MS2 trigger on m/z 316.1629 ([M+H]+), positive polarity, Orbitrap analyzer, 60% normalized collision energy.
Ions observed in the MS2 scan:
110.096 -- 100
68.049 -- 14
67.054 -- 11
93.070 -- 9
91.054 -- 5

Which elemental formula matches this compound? C15H20F3N3O. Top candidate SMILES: Cc1cnn(C2CC3CCC(C2)N3C(=O)CCC(F)(F)F)c1.
